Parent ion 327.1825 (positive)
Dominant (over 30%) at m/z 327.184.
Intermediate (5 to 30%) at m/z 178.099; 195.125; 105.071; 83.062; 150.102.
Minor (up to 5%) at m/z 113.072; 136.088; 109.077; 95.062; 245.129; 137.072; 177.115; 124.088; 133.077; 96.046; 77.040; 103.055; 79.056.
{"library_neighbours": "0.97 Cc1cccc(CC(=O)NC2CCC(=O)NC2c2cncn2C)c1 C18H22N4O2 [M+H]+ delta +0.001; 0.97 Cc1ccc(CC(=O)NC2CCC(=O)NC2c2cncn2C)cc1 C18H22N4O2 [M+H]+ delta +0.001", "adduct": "[M+H]+", "neutral_mass": "326.1743", "formula": "C18H22N4O2", "fragments": "195.125 C9H15N4O+, 178.099 C9H12N3O+, 105.071 C8H9+", "name": "N-[(2R,3R)-2-(1-methyl-1H-imidazol-5-yl)-6-oxopiperidin-3-yl]-2-(2-methylphenyl)acetamide", "smiles": "Cc1ccccc1CC(=O)NC1CCC(=O)NC1c1cncn1C", "instrument": "Bruker timsTOF Pro 2", "collision_energy": "20/40/60 eV combined", "ccs": "174.6"}
